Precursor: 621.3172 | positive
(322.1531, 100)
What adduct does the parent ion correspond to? [2M+Na]+. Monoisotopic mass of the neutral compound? 299.1634. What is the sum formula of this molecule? C17H21N3O2. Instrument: Bruker timsTOF Pro 2. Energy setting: 20 eV. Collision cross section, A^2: 254.3.
